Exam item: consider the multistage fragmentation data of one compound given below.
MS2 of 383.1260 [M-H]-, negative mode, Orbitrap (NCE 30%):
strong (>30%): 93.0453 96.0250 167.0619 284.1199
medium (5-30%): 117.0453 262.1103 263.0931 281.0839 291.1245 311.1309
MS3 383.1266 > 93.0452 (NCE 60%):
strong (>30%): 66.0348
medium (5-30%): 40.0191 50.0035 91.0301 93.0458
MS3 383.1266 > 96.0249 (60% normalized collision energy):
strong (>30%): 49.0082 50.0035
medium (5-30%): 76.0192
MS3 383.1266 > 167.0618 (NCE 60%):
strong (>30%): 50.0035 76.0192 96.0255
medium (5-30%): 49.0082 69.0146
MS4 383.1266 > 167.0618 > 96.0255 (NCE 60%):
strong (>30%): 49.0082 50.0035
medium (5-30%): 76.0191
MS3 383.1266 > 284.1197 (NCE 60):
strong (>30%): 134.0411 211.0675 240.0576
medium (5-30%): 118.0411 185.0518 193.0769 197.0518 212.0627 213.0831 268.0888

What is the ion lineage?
C18H16FN6O3- -(C13H13N5O3)-> C5H3FN-
Formula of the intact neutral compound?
C18H17FN6O3
Suggested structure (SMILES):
CCN(CCc1cn(-c2cncc(C(=O)O)c2)nn1)C(=O)c1cncc(F)c1
